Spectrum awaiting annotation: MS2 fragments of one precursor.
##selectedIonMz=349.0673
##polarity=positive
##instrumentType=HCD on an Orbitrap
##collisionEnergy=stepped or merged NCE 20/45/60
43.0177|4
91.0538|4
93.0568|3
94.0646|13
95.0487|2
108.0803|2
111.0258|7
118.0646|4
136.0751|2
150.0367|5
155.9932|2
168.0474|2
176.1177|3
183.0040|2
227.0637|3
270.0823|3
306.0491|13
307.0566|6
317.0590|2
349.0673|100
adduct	[M+H]+
formula	C16H16N2O3S2
groups	aniline nitrogen; benzene ring; furan; thiazole
smiles	Cc1cc(-c2csc(Nc3ccc(S(C)(=O)=O)cc3)n2)c(C)o1
